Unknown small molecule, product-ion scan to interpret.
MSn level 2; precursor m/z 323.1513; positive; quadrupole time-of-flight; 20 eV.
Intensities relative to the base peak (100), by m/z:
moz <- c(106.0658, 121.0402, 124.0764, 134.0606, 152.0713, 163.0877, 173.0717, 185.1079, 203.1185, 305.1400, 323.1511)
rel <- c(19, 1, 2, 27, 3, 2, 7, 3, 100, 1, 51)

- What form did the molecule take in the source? [M+H]+
- Molecular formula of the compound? C18H18N4O2
- Contained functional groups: amide; nitrile; pyridine; pyrrolidine
- Predicted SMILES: CCc1ccnc(C(=O)N2CCC(Oc3ccc(C#N)cn3)C2)c1
